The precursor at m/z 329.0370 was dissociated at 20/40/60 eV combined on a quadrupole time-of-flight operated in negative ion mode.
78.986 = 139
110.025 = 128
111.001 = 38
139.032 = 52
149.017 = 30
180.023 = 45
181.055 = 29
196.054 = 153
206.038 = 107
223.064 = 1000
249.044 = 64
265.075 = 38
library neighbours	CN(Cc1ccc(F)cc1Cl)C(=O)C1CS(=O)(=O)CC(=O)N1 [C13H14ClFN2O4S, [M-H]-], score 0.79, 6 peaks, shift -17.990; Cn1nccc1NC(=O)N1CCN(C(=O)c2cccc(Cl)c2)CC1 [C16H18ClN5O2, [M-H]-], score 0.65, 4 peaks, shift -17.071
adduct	[M-H]-
formula	C13H15ClN2O4S
groups	amide, lactam, sulfone, benzene ring, aryl chloride
smiles	C1C(C(=O)N(C)Cc2ccc(Cl)cc2)NC(=O)CS1(=O)=O
